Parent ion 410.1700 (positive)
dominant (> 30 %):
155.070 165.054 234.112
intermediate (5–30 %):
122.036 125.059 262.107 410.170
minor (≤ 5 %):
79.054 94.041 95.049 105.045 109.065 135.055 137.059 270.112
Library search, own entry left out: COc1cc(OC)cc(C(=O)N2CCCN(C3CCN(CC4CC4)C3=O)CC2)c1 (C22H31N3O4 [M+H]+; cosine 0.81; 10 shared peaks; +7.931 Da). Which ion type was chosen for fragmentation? [M+H]+. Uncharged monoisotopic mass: 409.1638. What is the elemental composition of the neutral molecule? C22H23N3O5. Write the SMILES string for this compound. COc1ccc(-c2noc(C3CCCN3C(=O)c3c(OC)cccc3OC)n2)cc1. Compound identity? 5-[1-(2,6-DIMETHOXYBENZOYL)PYRROLIDIN-2-YL]-3-(4-METHOXYPHENYL)-1,2,4-OXADIAZOLE. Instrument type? Orbitrap ID-X. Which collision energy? merged NCE 15/20/60.
